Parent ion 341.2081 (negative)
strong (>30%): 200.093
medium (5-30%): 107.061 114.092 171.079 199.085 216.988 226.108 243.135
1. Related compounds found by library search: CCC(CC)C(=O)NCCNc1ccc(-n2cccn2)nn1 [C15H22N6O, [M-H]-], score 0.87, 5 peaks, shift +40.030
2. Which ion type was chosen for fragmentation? [M-H]-
3. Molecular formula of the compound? C18H26N6O
4. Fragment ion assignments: 243.135 C12H15N6-; 226.108 C12H12N5-; 200.093 C10H10N5-; 199.085 C10H9N5-; 114.092 C6H12NO-; 107.061 C6H7N2-
5. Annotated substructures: amide, pyridine
6. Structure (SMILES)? CCC(CC)C(=O)NCCNc1ccc(Nc2cccc(C)n2)nn1
7. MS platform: Orbitrap ID-X
8. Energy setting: NCE 45%
